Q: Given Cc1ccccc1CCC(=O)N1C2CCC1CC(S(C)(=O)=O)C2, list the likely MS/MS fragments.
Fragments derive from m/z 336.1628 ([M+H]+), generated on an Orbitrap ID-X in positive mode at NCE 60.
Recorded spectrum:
67.0539	40
68.0491	52
91.0538	56
93.0695	91
105.0695	526
110.0960	999
117.0695	40
119.0851	537
190.0895	368
